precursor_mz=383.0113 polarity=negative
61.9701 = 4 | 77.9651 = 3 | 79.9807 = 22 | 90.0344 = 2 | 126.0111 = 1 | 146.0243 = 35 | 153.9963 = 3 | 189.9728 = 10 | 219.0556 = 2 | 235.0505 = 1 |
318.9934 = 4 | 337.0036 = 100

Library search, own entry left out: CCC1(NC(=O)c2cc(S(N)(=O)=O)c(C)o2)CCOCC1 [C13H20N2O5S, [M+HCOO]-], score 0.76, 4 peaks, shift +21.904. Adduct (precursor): [M+HCOO]-. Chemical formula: C14H11ClN2O4S. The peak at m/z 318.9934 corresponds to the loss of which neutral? CH4O3. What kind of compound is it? Organoheterocyclic compounds > Isoindoles and derivatives > Isoindolines. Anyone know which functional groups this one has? lactam; alcohol; sulfonamide; benzene ring; aryl chloride. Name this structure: chlorthalidone. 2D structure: NS(=O)(=O)c1cc(C2(O)NC(=O)c3ccccc32)ccc1Cl. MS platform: Orbitrap ID-X. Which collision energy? stepped or merged NCE 15/20/60.
